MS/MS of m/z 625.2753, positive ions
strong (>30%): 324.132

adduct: [2M+Na]+
neutral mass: 301.1426
formula: C16H19N3O3
instrument: Bruker timsTOF Pro 2
collision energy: 20 eV
ccs: 240.6
